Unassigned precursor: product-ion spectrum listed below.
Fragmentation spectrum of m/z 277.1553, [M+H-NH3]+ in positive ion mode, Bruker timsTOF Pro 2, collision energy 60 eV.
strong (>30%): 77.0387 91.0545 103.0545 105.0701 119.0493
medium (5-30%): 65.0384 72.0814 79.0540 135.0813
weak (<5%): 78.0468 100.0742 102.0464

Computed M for [M+H-NH3]+: 277.1553 + 16.0193 = 293.1746
Note: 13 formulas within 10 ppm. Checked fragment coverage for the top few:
C15H23N3O3 +2.2 ppm, 94%
C9H24N7O2P +5.7 ppm, 65%
C13H20FN7 -6.3 ppm, 74%
C8H20FN9O2 +7.4 ppm, 64%
Selected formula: C15H23N3O3 (error +2.2 ppm, RDBE 6).
Candidate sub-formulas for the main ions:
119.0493 C8H7O+, loss of C7H14N2O2
105.0701 C8H9+, loss of C7H12N2O3
103.0545 C8H7+, loss of C7H14N2O3
91.0545 C7H7+, loss of C8H14N2O3; benzyl/tropylium
79.0540 C6H7+, loss of C9H14N2O3
77.0387 C6H5+, loss of C9H16N2O3; phenyl
72.0814 C4H10N+, loss of C11H11NO3
Annotation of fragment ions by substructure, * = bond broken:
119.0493 *c1ccc(COC)cc1
105.0701 *Cc1ccc(C*)cc1
103.0545 *Cc1ccc(C*)cc1
79.0540 *c1ccc(*)cc1
We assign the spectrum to 3-[({[4-(methoxymethyl)phenyl]methyl}carbamoyl)amino]-2,2-dimethylpropanamide, formula C15H23N3O3, SMILES COCc1ccc(CNC(=O)NCC(C)(C)C(N)=O)cc1.
